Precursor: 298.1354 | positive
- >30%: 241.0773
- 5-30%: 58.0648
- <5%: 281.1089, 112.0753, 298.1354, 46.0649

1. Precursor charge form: [M+H]+
2. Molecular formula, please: C17H16FN3O
3. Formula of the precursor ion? C17H17FN3O+
4. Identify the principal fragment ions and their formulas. 241.0773 C14H10FN2O+; 58.0648 C3H8N+
5. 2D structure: c1cccc(-n2c(C(N)CC)nc3cccc(F)c3c2=O)c1
6. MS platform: Orbitrap ID-X
7. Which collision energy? 30% (normalized)
